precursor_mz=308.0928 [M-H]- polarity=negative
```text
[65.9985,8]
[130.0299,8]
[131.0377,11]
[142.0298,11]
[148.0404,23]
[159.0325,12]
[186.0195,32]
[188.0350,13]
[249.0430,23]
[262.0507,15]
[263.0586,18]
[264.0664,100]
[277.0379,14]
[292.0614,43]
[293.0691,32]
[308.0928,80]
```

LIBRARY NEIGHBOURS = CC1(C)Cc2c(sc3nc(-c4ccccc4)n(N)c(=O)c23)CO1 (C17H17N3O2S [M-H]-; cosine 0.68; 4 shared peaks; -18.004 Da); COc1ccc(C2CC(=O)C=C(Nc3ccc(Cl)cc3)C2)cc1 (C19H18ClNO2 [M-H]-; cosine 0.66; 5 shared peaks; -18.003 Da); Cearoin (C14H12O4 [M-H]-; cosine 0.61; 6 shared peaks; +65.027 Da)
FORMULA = C18H15NO4
FRAGMENTS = 292.0614 C17H10NO4-; 264.0664 C16H10NO3-; 186.0195 C10H4NO3-
SMILES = COc1cc(OC)c2c(=O)c(C(=O)c3ccccc3)c[nH]c2c1
INSTRUMENT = Orbitrap ID-X, MSn scans merged into one pseudo-MS2
COLLISION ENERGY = NCE 20/40/45/60 merged
